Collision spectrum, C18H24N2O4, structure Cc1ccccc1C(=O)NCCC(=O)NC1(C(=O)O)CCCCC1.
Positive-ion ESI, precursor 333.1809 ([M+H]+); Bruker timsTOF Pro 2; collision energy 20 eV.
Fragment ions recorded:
-----
98.0972 100 C6H12N+
119.0500 45 C8H7O+
136.0766 4 C8H10NO+
144.1029 5 C7H14NO2+
148.0767 3 C9H10NO+
152.1076 4 C9H14NO+
169.1347 11 C9H17N2O+
180.1019 3 C10H14NO2+
190.0869 88 C11H12NO2+
197.1296 3 C10H17N2O2+
198.1131 3 C10H16NO3+
287.1754 29 C17H23N2O2+
315.1706 12 C18H23N2O3+
333.1798 6 C18H25N2O4+
-----
